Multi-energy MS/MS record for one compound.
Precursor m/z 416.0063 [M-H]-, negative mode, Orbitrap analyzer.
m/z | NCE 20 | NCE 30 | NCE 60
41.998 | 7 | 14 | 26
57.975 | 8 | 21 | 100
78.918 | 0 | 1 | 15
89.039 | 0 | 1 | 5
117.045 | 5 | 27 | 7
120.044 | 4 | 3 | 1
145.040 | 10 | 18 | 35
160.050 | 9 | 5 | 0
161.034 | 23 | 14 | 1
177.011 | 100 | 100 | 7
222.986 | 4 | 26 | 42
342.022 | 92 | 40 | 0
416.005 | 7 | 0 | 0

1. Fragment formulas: 177.011 C8H5N2OS-, 78.918 Br-, 41.998 CNO-
2. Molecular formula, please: C18H16BrN3O2S
3. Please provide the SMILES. c1(-c2nn(CC(=O)Nc3c(C)cc(Br)cc3C)c(=S)o2)ccccc1
